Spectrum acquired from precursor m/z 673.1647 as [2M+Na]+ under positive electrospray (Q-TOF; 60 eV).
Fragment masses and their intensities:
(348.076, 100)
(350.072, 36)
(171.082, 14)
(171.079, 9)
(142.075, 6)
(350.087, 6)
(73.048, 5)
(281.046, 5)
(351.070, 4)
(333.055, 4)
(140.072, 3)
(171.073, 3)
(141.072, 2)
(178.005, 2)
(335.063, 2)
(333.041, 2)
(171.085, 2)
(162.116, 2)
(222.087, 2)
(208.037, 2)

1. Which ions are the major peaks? 348.076 C19H16ClNNaO2+, 171.082 C12H11O+
2. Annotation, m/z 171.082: C12H11O+
3. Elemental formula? C19H16ClNO2
4. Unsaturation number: 12
5. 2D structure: COc1ccc2ccccc2c1CNC(=O)c1ccccc1Cl
